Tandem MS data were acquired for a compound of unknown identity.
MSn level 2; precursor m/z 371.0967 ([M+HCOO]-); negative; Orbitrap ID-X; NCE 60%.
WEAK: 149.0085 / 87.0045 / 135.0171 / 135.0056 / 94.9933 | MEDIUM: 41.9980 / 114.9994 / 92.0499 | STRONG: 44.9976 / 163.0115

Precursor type [M+HCOO]-; M(neutral) = 371.0967 - 44.9982 = 326.0985 Da.
Exam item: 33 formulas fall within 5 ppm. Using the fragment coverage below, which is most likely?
C14H13F3N4O2 -1.7 ppm, 99%
C17H12F2N4O +1.8 ppm, 99%
C15H17F2N2O2P -3.3 ppm, 99%
No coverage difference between C14H13F3N4O2 and C17H12F2N4O was observed; formula = C14H13F3N4O2 (-1.7 ppm, RDBE 9).
Consistent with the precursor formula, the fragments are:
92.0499 C6H6N-, loss of C9H8F3N3O4
41.9980 CNO-, loss of C14H14F3N3O3; cyanate
What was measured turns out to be O=C(NCCn1nc(C(F)(F)F)ccc1=O)Nc1ccccc1, i.e. C14H13F3N4O2.
